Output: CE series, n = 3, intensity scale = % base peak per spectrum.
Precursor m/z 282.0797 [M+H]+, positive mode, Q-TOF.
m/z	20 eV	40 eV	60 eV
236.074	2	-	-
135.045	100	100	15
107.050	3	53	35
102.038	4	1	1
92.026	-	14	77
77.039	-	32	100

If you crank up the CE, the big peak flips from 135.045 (C8H7O2+) to 77.039 (C6H5+).
Fragments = 135.045 C8H7O2+, 107.050 C7H7O+, 92.026 C6H4O+, 77.039 C6H5+
Formula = C13H15NO4S
Smiles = COc1cccc(C(=O)NC2(C(=O)O)CCSC2)c1
